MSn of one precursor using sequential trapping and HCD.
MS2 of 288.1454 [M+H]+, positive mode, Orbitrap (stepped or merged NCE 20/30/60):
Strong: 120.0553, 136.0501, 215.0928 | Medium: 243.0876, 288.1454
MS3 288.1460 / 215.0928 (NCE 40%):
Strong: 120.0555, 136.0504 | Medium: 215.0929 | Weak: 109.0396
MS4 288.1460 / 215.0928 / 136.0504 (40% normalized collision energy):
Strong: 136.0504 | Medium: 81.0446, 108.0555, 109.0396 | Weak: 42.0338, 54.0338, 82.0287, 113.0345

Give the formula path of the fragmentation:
C14H18N5O2+, minus C3H7NO gives C11H11N4O+
1. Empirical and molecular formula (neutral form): C14H17N5O2
2. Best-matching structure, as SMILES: C(=O)(c1nccn2ccnc12)N1CCCC1C(=O)N(C)C
